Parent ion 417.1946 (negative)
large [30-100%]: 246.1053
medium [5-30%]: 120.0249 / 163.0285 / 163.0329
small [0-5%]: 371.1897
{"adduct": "[M+HCOO]-", "neutral_mass": "372.1962", "candidate_formulas": "C20H25FN4O2 (+0.7 ppm), C16H33FO6S (-4.8 ppm), C15H31F2N2O4P (-6.9 ppm), C16H31ClF2N2O3 (-7.3 ppm); 62 CHNOPSFCl formulas within 10 ppm", "formula": "C20H25FN4O2", "precursor_ion": "C21H26FN4O4-", "fragments": "246.1053 C13H13FN3O-; 163.0329 C8H4FN2O-; 120.0249 C7H3FN-", "smiles": "N#Cc1cc(C(=O)N2CCC(NC(=O)NC3CCCCC3)CC2)ccc1F", "instrument": "Bruker timsTOF Pro 2", "collision_energy": "40 eV", "ccs": "207.9"}
